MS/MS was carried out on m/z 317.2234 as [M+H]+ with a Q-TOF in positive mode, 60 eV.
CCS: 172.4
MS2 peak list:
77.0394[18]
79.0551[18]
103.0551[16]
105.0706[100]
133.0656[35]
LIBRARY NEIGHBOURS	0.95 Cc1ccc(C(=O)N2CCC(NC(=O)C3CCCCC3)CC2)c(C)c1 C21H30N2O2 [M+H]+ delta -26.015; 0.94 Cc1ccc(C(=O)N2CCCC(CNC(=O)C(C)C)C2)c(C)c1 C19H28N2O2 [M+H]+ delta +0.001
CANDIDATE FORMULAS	C19H28N2O2 (+3.3 ppm), C14H29ClN6 (+6.0 ppm), C14H28F4N2O (+7.4 ppm), C12H25FN8O (+8.2 ppm); 13 CHNOPSFCl formulas within 10 ppm
FORMULA	C19H28N2O2
FRAGMENTS	133.0656 C9H9O+; 105.0706 C8H9+; 103.0551 C8H7+; 79.0551 C6H7+; 77.0394 C6H5+
SMILES	Cc1cccc(C(=O)N2CCC(N3CCOCC3C)CC2)c1C
NAME	4-[1-(2,3-dimethylbenzoyl)piperidin-4-yl]-3-methylmorpholine
